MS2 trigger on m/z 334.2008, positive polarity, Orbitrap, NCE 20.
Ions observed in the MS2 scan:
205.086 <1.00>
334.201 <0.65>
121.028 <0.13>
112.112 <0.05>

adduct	[M+H]+
candidate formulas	C9H25F2N7O4 (-0.3 ppm), C19H27NO4 (-1.5 ppm), C13H28N5O3P (+1.6 ppm), C14H27F4NO3 (+2.5 ppm), C10H26F3N7S (+3.8 ppm); 12 CHNOPSFCl formulas within 5 ppm
formula	C19H27NO4
precursor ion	C19H28NO4+
fragments	205.086 C12H13O3+, 121.028 C7H5O2+, 112.112 C7H14N+
smiles	CC1(CO)CCCN(C(=O)c2ccc(OC3CCOCC3)cc2)C1
